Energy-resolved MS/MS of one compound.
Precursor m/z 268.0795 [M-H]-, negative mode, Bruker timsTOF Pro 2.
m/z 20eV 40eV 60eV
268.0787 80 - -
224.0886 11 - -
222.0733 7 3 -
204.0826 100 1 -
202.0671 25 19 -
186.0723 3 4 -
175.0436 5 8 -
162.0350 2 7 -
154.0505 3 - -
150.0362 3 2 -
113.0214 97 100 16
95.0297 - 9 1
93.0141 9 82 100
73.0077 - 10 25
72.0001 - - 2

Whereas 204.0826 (C12H11FNO-) is the most intense fragment under gentle conditions, 93.0141 (C6H2F-) prevails under harsh ones.
Q: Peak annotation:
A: 224.0886 C12H12F2NO-; 204.0826 C12H11FNO-; 202.0671 C12H9FNO-; 113.0214 C6H3F2-; 93.0141 C6H2F-; 73.0077 C6H-
Q: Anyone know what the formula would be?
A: C13H13F2NO3
Q: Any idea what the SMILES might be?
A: O=C(O)C1CCCCN1C(=O)c1cc(F)ccc1F
Q: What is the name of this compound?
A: (2R)-1-(2,5-difluorobenzoyl)piperidine-2-carboxylic acid
